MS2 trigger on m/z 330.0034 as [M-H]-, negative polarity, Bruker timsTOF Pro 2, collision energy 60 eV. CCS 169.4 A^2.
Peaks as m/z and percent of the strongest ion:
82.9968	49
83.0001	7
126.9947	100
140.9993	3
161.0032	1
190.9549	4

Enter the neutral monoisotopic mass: 331.0104. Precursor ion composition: C13H13ClNO3S2-. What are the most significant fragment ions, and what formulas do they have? 126.9947 C6H4ClO-, 82.9968 C4H3S-. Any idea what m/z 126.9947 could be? C6H4ClO-. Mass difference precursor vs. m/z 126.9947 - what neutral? C7H9NO2S2. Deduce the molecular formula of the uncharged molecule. C13H14ClNO3S2. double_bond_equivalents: 7. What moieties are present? sulfonamide; benzene ring; thiophene; aryl chloride. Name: 5-chloro-2-ethoxy-N-[(thiophen-2-yl)methyl]benzene-1-sulfonamide. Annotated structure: CCOc1ccc(Cl)cc1S(=O)(=O)NCc1cccs1.
